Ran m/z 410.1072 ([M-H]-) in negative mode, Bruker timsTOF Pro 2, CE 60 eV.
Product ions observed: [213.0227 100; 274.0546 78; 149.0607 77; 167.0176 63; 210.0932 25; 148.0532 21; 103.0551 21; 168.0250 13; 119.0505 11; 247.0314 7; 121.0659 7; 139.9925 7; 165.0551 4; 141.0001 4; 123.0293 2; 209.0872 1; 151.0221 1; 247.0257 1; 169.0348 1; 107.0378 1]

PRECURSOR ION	C22H20NO5S-
FORMULA	C22H21NO5S
RDBE	13
GROUPS	carboxylic acid, aniline nitrogen, sulfonamide, benzene ring
NAME	3-(4-{[4-(benzyloxy)phenyl]sulfamoyl}phenyl)propanoic acid
SMILES	O=C(O)CCc1ccc(S(=O)(=O)Nc2ccc(OCc3ccccc3)cc2)cc1
